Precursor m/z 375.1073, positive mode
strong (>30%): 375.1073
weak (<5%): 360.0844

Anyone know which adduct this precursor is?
[M+H]+
What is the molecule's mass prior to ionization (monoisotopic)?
374.1002
Based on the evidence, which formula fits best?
C19H18O8
Compound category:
Flavonoids / O-methylated flavonoids
Which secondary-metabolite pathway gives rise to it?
Shikimates and Phenylpropanoids; Flavonoids
Compound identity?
Skullcapflavone II
SMILES:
COc1cccc(O)c1-c1cc(=O)c2c(O)c(OC)c(OC)c(OC)c2o1
Which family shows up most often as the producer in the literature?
Lamiaceae
Instrument:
Orbitrap ID-X
CE:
NCE 20%
